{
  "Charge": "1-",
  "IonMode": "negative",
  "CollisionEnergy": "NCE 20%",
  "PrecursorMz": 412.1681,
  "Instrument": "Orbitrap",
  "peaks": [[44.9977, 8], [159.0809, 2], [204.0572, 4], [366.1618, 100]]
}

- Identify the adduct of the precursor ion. [M+HCOO]-
- Formulas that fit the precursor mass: C14H27F5NO2P (-0.2 ppm), C15H30ClN3O3S (+0.7 ppm), C21H22FN3O2 (+0.8 ppm), C23H26ClNO (-1.1 ppm), C15H28Cl2FN5 (-1.9 ppm); 31 CHNOPSFCl formulas within 5 ppm
- what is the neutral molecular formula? C21H22FN3O2
- Best-matching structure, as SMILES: C1COCCC1(C(=O)NCc1nc2cc(F)ccc2n1C)c1ccccc1
- Name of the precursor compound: N-[(5-fluoro-1-methyl-1H-1,3-benzodiazol-2-yl)methyl]-4-phenyloxane-4-carboxamide
